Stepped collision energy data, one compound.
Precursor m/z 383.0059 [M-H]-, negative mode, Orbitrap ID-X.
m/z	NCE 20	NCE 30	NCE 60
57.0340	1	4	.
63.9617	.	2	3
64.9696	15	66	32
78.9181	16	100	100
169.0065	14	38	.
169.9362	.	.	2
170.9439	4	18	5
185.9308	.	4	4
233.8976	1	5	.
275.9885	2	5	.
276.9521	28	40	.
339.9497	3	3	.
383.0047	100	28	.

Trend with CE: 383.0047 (C15H16BrN2O3S-) dominant early, 78.9181 (Br-) dominant late.
Predicted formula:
C15H17BrN2O3S
Molecular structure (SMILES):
CCCOc1cc(S(=O)(=O)NCc2ccncc2)ccc1Br
